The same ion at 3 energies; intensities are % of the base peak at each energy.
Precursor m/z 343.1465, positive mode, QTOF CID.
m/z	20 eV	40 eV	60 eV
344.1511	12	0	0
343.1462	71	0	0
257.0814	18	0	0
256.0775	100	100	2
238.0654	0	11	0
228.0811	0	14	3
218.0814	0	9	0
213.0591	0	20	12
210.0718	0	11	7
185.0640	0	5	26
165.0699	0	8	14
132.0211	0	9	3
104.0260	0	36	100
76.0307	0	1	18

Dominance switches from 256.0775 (C15H11FNO2+) to 104.0260 (C7H4O+) across the collision energy range.
ADDUCT: [M+H]+
FRAGMENTS: 256.0775 C15H11FNO2+, 213.0591 C13H8FNO+, 210.0718 C14H9FN+, 185.0640 C12H8FN+, 104.0260 C7H4O+, 76.0307 C6H4+
FORMULA: C19H19FN2O3
SMILES: Cc1c(F)cccc1NC(=O)c1ccc(C(=O)N2CCOCC2)cc1
